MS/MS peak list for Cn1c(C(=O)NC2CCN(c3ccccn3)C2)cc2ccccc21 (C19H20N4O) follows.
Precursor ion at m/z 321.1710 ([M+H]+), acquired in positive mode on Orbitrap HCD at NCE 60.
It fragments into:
79.0540	5
89.0384	59
91.0540	2
96.0442	3	C5H6NO+
106.0650	2	C7H8N+
107.0602	3	C6H7N2+
130.0651	27	C9H8N+
132.0681	2	C8H8N2+
147.0917	4	C9H11N2+
148.0757	3
158.0601	100	C10H8NO+
